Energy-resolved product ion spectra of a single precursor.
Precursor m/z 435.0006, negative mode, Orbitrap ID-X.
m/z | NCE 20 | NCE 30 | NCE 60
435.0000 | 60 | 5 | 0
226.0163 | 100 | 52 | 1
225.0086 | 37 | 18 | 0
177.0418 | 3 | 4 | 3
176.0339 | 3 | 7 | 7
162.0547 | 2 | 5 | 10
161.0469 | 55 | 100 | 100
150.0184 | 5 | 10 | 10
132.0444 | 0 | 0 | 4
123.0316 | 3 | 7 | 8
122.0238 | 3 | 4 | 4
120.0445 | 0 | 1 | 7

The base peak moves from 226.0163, C9H8NO4S-, at the lowest energy to 161.0469, C9H7NO2-, at the highest.
State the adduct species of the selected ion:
[M-H]-
For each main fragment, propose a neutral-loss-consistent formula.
226.0163 C9H8NO4S-; 161.0469 C9H7NO2-
Provide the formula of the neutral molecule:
C18H17BrN2O4S
Predicted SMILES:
Cc1cc2c(cc1S(=O)(=O)N1CCCc3cc(Br)ccc31)NC(=O)CO2
